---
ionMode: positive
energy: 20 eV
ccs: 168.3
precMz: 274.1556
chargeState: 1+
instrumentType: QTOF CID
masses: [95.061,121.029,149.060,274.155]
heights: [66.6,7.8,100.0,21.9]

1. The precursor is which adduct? [M+H]+
2. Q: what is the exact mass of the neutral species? 273.1477
3. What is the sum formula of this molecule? C15H19N3O2
4. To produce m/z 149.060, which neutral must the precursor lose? C6H11N3
5. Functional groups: amide, benzene ring, imidazole
6. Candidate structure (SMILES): c1cc(C(=O)N(C)Cc2nccn2C)ccc1OCC
